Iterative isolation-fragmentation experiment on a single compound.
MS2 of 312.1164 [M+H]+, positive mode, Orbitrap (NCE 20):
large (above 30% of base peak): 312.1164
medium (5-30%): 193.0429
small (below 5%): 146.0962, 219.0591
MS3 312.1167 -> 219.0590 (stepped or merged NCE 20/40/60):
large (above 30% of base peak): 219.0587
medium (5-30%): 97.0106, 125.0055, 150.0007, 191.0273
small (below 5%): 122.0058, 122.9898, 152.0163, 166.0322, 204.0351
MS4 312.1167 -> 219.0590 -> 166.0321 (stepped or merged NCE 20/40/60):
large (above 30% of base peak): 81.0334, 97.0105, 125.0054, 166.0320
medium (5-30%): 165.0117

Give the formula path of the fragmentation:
C17H18N3OS+ -(C6H7N)-> C11H11N2OS+ -(C3H3N)-> C8H8NOS+
What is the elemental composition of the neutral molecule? C17H17N3OS
Propose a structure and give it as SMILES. Oc1ccc2nc(N3CCN(c4ccccc4)CC3)sc2c1
Name: 2-(4-phenylpiperazin-1-yl)benzo[d]thiazol-6-ol
